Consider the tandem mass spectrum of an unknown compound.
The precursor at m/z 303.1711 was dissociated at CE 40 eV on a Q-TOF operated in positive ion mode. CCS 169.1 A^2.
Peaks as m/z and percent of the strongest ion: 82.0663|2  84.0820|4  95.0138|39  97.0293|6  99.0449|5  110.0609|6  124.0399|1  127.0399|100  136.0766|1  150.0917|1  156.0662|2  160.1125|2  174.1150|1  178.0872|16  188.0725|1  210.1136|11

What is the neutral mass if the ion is [M+H]+? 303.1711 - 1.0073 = 302.1638 Da.
There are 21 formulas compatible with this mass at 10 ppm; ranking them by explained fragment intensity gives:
C17H22N2O3 +2.6 ppm, 100%
C10H19FN8O2 +7.7 ppm, 100%
C11H23N6O2P +6.0 ppm, 99%
C14H23FN2O4 -1.2 ppm, 98%
C12H23ClN6O +5.4 ppm, 96%
Rather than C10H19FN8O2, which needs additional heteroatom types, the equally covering C17H22N2O3 is selected (+2.6 ppm, RDBE 8).
So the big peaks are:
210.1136 C11H16NO3+, loss of C6H7N
178.0872 C10H12NO2+, loss of C7H11NO
127.0399 C6H7O3+, loss of C11H16N2
110.0609 C6H8NO+, loss of C11H15NO2
99.0449 C5H7O2+, loss of C12H16N2O
97.0293 C5H5O2+, loss of C12H18N2O
95.0138 C5H3O2+, loss of C12H20N2O
Candidate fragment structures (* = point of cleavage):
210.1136 *C1CCCN(C(=O)C2(C(=O)OC)CC2)C1
178.0872 *C(=O)C1(C(=O)N2CCCC(*)C2)CC1
127.0399 *C(=O)C1(C(=O)OC)CC1
110.0609 *C(=O)N1CCCC(*)C1
Name: methyl 1-[3-(phenylamino)piperidine-1-carbonyl]cyclopropane-1-carboxylate; Formula: C17H22N2O3; SMILES: COC(=O)C1(C(=O)N2CCCC(Nc3ccccc3)C2)CC1
